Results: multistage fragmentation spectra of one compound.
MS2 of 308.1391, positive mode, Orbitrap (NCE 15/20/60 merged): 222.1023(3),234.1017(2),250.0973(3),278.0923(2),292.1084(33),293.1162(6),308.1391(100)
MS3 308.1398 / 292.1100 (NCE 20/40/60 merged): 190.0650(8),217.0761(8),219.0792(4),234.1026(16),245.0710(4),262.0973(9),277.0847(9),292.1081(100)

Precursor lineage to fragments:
C18H18N3O2+, minus CH4 gives C17H14N3O2+
Adduct: [M+H]+
Formula: C18H17N3O2
Name: 2-amino-4-(1,3-benzodioxol-5-yl)-8-methyl-5,6,7,8-tetrahydro-3-quinolinecarbonitrile
Smiles: CC1CCCc2c1nc(N)c(C#N)c2-c1ccc2c(c1)OCO2
